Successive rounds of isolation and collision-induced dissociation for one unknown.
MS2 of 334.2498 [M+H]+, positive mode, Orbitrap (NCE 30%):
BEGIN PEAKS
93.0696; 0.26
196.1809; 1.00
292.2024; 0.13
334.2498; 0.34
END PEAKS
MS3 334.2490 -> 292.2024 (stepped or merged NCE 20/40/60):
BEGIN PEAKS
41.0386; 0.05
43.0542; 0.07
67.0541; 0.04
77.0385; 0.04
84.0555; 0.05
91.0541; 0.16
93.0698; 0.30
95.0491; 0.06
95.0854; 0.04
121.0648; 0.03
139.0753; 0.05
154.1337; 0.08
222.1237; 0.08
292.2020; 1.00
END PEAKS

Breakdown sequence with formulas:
C19H32N3O2+ -(C3H6)-> C16H26N3O2+
1. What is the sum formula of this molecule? C19H31N3O2
2. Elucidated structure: CC(C)CCn1ncc(NC(=O)C2CC23CCOCC3)c1C(C)C
